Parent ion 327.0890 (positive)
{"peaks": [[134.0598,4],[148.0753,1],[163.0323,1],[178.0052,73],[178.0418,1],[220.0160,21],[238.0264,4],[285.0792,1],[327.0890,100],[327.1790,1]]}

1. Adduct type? [M+H]+
2. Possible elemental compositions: C10H16ClF5N2O2 (-1.0 ppm), C9H11FN10OS (-1.5 ppm), C18H15ClN2O2 (-1.5 ppm), C11H14F4N4OS (-2.2 ppm); 38 CHNOPSFCl formulas within 5 ppm
3. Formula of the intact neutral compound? C18H15ClN2O2
4. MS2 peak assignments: 220.0160 C11H7ClNO2+; 178.0052 C9H5ClNO+; 134.0598 C8H8NO+
5. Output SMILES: Cc1onc(-c2ccccc2Cl)c1C(=O)N(C)c1ccccc1
6. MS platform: Orbitrap ID-X
7. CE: NCE 20
